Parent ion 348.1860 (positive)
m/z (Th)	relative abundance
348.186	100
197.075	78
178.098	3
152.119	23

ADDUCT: [M+H]+
FORMULA: C17H25N5OS
SMILES: Cc1nc(CC(C)C)c(NC(=O)N2CCC(c3cnn(C)c3)C2)s1
NAME: 3-(1-methyl-1H-pyrazol-4-yl)-N-[2-methyl-4-(2-methylpropyl)-1,3-thiazol-5-yl]pyrrolidine-1-carboxamide
INSTRUMENT: Bruker timsTOF Pro 2
COLLISION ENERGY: 20 eV
CCS: 191.6
